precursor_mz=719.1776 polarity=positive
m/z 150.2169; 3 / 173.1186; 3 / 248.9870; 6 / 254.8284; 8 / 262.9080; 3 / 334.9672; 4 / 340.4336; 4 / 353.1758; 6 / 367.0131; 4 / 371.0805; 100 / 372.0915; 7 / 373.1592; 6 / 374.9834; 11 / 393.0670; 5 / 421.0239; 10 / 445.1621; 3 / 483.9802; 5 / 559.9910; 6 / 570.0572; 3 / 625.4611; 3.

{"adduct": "[2M+Na]+", "formula": "C17H17FN2O3S", "smiles": "CCN(Cc1cccc(F)c1)S(=O)(=O)Cc1noc2ccccc12", "instrument": "Bruker timsTOF Pro 2", "collision_energy": "20 eV", "ccs": "239.1"}
